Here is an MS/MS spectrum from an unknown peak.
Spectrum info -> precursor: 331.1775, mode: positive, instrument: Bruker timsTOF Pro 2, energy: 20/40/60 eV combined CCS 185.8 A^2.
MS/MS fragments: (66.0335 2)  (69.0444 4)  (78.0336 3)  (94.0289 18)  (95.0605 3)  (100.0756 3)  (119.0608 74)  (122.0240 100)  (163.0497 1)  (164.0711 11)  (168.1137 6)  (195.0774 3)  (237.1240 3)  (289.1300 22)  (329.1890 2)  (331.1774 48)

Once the [M+H]+ adduct is accounted for, M = 331.1775 - 1.0073 = 330.1702 Da.
Within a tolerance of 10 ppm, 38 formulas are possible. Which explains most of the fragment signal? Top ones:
C10H22N10OS +1.1 ppm, 99%
C15H27N2O4P -1.9 ppm, 99%
C17H22N4O3 +3.1 ppm, 99%
C12H23ClN8O +5.7 ppm, 99%
Tie-break: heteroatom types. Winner C17H22N4O3 (+3.1 ppm, RDBE 9); runner-up C10H22N10OS needs more element kinds.
Here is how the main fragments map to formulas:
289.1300 C14H17N4O3+, loss of propene (C3H6)
168.1137 C8H14N3O+, loss of C9H9NO2
164.0711 C9H10NO2+, loss of C8H13N3O
122.0240 C6H4NO2+, loss of C11H19N3O
119.0608 C7H7N2+, loss of C10H16N2O3
94.0289 C5H4NO+, loss of C12H19N3O2
69.0444 C3H5N2+, loss of C14H18N2O3
Answer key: 5-[(4R)-2-(1H-imidazol-2-yl)-4-methoxypyrrolidine-1-carbonyl]-2-(propan-2-yloxy)pyridine (C17H22N4O3); SMILES O=C(c1ccc(OC(C)C)nc1)N1CC(OC)CC1c1ncc[nH]1
A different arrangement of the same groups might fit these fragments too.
